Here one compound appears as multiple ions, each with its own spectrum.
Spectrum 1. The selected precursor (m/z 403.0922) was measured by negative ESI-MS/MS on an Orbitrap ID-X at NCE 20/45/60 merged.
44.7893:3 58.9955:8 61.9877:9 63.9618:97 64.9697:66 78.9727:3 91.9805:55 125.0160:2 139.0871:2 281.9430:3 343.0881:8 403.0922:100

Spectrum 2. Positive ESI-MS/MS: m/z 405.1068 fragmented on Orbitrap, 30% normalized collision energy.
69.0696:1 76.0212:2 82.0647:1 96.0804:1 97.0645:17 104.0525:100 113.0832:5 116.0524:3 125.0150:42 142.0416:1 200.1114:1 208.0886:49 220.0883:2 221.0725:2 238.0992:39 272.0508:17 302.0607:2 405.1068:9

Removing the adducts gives 404.0995 from 403.0922 as [M-H]-; 404.0995 from 405.1068 as [M+H]+.
Formula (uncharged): C17H25ClN2O3S2. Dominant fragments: from the [M+H]+ precursor, 272.0508 C12H15ClNO2S+; 125.0150 C7H6Cl+; 113.0832 C6H11NO+; 104.0525 C4H10NS+; 97.0645 C6H9O+. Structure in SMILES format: O=S(=O)(Cc1ccccc1Cl)NCC1(N2CCSCC2)CCOCC1.
